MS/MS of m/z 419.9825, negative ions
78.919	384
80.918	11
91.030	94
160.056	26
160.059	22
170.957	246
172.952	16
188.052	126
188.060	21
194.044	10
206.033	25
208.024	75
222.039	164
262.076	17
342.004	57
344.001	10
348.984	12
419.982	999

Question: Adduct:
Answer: [M-H]-
Question: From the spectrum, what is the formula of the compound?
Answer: C17H13BrFN3O2S
Question: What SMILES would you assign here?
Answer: Cc1sc(=O)n(CC(=O)Nc2ccncc2Br)c1-c1ccc(F)cc1
Question: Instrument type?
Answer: Bruker timsTOF Pro 2
Question: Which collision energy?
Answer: stepped 20/40/60 eV
Question: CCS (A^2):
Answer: 180.6
